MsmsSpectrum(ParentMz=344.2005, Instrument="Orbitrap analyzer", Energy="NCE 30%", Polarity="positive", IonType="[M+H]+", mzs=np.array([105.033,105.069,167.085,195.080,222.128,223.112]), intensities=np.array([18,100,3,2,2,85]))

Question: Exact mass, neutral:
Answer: 343.1936
Question: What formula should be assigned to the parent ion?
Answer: C24H26NO+
Question: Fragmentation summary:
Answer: 223.112 C16H15O+, 105.069 C8H9+, 105.033 C7H5O+
Question: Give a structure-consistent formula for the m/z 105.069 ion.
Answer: C8H9+
Question: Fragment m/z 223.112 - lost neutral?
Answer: C8H11N
Question: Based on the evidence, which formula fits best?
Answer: C24H25NO
Question: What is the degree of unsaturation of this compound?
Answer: 13
Question: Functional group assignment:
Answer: alcohol; tertiary amine; benzene ring
Question: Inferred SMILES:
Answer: CC(c1ccccc1)N1CCC1C(O)(c1ccccc1)c1ccccc1
